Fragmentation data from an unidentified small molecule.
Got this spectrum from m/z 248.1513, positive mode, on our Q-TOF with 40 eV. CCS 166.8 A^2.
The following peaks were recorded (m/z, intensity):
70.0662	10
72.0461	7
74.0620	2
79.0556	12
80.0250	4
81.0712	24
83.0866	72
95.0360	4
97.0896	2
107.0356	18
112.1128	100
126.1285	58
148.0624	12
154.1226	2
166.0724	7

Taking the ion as [M+H]+, the neutral mass is 248.1513 - 1.0073 = 247.1440 Da.
Got 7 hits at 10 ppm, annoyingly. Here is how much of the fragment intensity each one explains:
C9H18FN5O2 -1.7 ppm, 86%
C12H17N5O +2.9 ppm, 100%
C10H22N3O2P -3.8 ppm, 97%
C11H21NO5 +8.3 ppm, 95%
With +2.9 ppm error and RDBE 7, C12H17N5O fits the fragments better than the alternatives.
Product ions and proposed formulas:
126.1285 C8H16N+, loss of C4H2N4O
112.1128 C7H14N+, loss of C5H4N4O
107.0356 C4H3N4+, loss of C8H15NO
83.0866 C6H11+, loss of C6H7N5O
81.0712 C6H9+, loss of C6H9N5O
Explained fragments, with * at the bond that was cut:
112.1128 *N(C)C1CCCCC1
107.0356 *Cn1cnc(C#N)n1
83.0866 *C1CCCCC1
81.0712 *C1CCCCC1
This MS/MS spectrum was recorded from CN(C(=O)Cn1cnc(C#N)n1)C1CCCCC1, which has the formula C12H17N5O.
Other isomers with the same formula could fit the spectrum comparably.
